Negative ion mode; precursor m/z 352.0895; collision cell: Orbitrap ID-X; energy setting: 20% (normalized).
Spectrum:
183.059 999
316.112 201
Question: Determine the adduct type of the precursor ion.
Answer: [M+Cl]-
Question: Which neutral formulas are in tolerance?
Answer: C16H19N3O2S (+0.9 ppm), C15H21ClFNO3 (+2.2 ppm), C8H23N5O4S2 (+3.0 ppm), C13H17F6NO (-4.2 ppm), C14H24NO3PS (-4.3 ppm); 24 CHNOPSFCl formulas within 5 ppm
Question: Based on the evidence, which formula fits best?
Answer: C16H19N3O2S
Question: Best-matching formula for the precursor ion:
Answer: C16H19ClN3O2S-
Question: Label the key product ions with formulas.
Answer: 316.112 C16H18N3O2S-
Question: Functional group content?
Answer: amide; urea; benzene ring; thiophene
Question: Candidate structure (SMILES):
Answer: CCc1c(C)sc(NC(=O)Nc2ccc(C)cc2)c1C(N)=O
Question: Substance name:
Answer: 4-ethyl-5-methyl-2-[(4-toluidinocarbonyl)amino]thiophene-3-carboxamide
